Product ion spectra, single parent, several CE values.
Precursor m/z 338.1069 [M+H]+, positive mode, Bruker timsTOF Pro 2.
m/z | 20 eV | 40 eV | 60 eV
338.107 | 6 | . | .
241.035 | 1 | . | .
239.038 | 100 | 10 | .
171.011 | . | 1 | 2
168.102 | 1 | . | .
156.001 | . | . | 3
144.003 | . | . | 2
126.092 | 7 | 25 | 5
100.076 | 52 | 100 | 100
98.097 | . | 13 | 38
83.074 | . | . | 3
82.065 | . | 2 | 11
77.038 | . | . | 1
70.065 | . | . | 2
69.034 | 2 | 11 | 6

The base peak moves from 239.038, C11H9ClFN2O+, at the lowest energy to 100.076, C5H10NO+, at the highest.
{"fragments": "239.038 C11H9ClFN2O+; 126.092 C7H12NO+; 100.076 C5H10NO+; 98.097 C6H12N+; 82.065 C5H8N+; 69.034 C4H5O+", "formula": "C16H17ClFN3O2", "smiles": "CC(Cc1nc(-c2ccc(F)cc2Cl)no1)N1CCCCC1=O"}
